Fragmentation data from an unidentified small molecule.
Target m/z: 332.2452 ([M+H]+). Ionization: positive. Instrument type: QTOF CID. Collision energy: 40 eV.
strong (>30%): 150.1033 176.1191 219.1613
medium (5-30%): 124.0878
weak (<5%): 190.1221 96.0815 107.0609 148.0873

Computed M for [M+H]+: 332.2452 - 1.0073 = 331.2379
Candidate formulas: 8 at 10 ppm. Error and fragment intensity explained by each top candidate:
C15H30FN5O2 -1.3 ppm, 97%
C18H29N5O +2.2 ppm, 100%
C16H34N3O2P -2.8 ppm, 50%
C17H34ClN3O -3.4 ppm, 21%
Parsimony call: C18H29N5O (+2.2 ppm, RDBE 7) beats C15H30FN5O2, which covers the fragments equally but needs more heteroatom kinds.
Identify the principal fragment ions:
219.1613 C12H19N4+, loss of C6H11NO
190.1221 C12H16NO+, loss of C6H14N4
176.1191 C10H14N3+, loss of C8H16N2O
150.1033 C8H12N3+, loss of C10H18N2O
124.0878 C6H10N3+, loss of C12H20N2O
96.0815 C6H10N+, loss of C12H20N4O
Best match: Cc1cnc(N2CCN(C(C)C(=O)NC3CCCC3)CC2)nc1C [C18H29N5O]
